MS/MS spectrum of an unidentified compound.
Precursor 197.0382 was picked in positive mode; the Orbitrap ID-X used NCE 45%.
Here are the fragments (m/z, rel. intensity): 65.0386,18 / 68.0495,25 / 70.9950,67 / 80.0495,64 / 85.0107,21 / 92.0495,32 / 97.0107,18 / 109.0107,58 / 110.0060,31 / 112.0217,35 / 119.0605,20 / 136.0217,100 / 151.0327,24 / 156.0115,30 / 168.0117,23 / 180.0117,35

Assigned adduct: [M+H]+. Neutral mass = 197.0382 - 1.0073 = 196.0309 Da.
How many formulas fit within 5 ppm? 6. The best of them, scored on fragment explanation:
C6H2F2N6 +0.1 ppm, 9%
C8H5F5 -1.1 ppm, 3%
C8H8N2O2S +1.4 ppm, 100%
C5H9FN2O3S -4.4 ppm, 41%
The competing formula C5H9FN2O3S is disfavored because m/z 136.0217, explained by C8H8N2O2S as C7H6NS+, is not a subformula ion of it.
C8H8N2O2S is favoured by the fragmentation data (+1.4 ppm; RDBE 6).
Main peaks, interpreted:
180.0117 C8H6NO2S+, loss of ammonia (H3N)
151.0327 C7H7N2S+, loss of formic acid (or H2O + CO) (CH2O2)
136.0217 C7H6NS+, loss of CH3NO2
The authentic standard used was 1,3-dimethyl-1H-thieno[2,3-c]pyrazole-5-carboxylic acid, C8H8N2O2S, SMILES Cc1nn(C)c2sc(C(=O)O)cc12.
